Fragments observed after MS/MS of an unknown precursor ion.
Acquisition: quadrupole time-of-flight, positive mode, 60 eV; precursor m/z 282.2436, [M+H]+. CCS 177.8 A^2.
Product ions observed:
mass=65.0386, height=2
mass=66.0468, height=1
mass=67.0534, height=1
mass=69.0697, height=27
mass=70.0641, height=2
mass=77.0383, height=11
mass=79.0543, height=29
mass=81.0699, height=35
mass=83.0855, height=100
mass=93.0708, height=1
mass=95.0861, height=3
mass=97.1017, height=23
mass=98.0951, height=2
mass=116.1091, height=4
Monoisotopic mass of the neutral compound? 281.2355. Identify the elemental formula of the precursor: C17H32NO2+. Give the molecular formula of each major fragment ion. 83.0855 C6H11+; 81.0699 C6H9+; 79.0543 C6H7+. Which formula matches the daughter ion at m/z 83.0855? C6H11+. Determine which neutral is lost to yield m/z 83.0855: C11H21NO2. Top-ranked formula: C17H31NO2. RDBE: 3. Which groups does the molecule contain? amide. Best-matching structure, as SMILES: CCCCC1CCC(C(=O)NCC2CCCOC2)CC1. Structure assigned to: 4-butyl-N-[(oxan-3-yl)methyl]cyclohexane-1-carboxamide.
